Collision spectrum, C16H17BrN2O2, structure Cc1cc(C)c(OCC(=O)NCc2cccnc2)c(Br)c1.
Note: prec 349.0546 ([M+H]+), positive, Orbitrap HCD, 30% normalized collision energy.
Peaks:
92.0494 6 C6H6N+
93.0572 36 C6H7N+
107.0603 91 C6H7N2+
109.0759 12 C6H9N2+
120.0444 11 C7H6NO+
149.0709 4 C8H9N2O+
150.0787 100 C8H10N2O+
151.0868 2 C8H11N2O+
161.0597 13 C10H9O2+
162.0675 12 C10H10O2+
270.1366 2 C16H18N2O2+
349.0542 49 C16H18BrN2O2+
